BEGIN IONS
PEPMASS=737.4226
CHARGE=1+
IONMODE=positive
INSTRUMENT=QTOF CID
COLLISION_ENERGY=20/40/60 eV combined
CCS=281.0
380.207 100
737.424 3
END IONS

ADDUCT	[2M+Na]+
FORMULA	C19H27N5O2
SMILES	COc1ccccc1CC(C)N(C)C(=O)c1cn(C2CCNCC2)nn1
